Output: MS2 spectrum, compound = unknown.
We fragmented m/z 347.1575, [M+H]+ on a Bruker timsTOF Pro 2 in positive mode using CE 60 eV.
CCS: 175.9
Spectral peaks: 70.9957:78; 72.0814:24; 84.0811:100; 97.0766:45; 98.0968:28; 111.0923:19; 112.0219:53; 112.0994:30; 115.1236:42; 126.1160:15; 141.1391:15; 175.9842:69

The [M+H]+ assignment implies a neutral mass of 347.1575 - 1.0073 = 346.1502 Da.
Formula: C14H26N4O2S2, +1.5 ppm, RDBE 4 (one of 66 candidates at 10 ppm).
My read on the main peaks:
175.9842 C5H6NO2S2+, loss of C9H21N3
115.1236 C6H15N2+, loss of C8H12N2O2S2
112.0994 C6H12N2+, loss of C8H15N2O2S2
112.0219 C5H6NS+, loss of C9H21N3O2S
98.0968 C6H12N+, loss of C8H15N3O2S2
97.0766 C5H9N2+, loss of C9H18N2O2S2
84.0811 C5H10N+, loss of C9H17N3O2S2
Fragment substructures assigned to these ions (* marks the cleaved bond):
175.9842 *S(=O)(=O)c1sc(C)nc1C
115.1236 *N1CCN(CC)CC1
112.0994 *N1CCN(CC)CC1
112.0219 *c1sc(C)nc1C
The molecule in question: N-[2-(4-ethylpiperazin-1-yl)propyl]-2,4-dimethyl-1,3-thiazole-5-sulfonamide (C14H26N4O2S2), SMILES CCN1CCN(C(C)CNS(=O)(=O)c2sc(C)nc2C)CC1.
